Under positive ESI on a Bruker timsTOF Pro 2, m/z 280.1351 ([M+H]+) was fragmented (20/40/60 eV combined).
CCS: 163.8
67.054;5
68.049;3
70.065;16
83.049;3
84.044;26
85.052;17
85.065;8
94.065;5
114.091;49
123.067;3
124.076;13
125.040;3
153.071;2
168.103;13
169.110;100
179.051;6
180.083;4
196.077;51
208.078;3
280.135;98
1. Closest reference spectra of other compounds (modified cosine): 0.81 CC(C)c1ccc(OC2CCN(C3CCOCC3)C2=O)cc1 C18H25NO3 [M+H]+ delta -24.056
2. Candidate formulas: C15H18FNO3 (+2.7 ppm), C10H19ClFN5O (+5.8 ppm), C8H15F2N7O2 (+8.2 ppm), C12H22FNO3S (-9.4 ppm), C13H18ClN5 (+9.9 ppm); 18 CHNOPSFCl formulas within 10 ppm
3. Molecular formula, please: C15H18FNO3
4. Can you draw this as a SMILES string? O=C1C(Oc2ccc(F)cc2)CCN1C1CCOCC1
